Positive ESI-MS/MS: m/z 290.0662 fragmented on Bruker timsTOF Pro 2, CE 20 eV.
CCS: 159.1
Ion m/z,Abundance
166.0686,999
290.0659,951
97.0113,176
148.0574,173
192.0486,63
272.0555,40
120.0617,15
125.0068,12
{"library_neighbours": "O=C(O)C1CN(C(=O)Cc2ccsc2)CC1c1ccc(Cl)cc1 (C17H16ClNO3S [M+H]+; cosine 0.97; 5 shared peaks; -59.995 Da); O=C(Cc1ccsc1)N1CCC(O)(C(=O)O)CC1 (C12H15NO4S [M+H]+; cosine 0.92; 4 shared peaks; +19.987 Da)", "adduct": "[M+H]+", "formula": "C12H13F2NO3S", "fragments": "272.0555 C12H12F2NO2S+; 166.0686 C9H12NS+; 148.0574 C6H8F2NO+", "rdbe": "6", "groups": "carboxylic acid; amide; pyrrolidine; thiophene", "smiles": "OC(=O)C1CN(C(=O)Cc2cccs2)CC1C(F)F"}
